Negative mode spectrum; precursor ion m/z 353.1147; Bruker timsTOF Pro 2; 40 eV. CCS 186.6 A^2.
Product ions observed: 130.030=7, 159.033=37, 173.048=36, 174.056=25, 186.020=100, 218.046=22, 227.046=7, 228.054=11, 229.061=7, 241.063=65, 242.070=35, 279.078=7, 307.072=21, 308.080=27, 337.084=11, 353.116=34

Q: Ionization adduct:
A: [M-H]-
Q: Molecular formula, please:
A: C19H18N2O5
Q: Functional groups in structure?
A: amide, phenol, methoxy, benzene ring, pyridine, morpholine, furan
Q: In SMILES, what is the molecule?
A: c1(O)c(C(=O)N2CCOC(c3ccco3)C2)cnc2cc(OC)ccc12
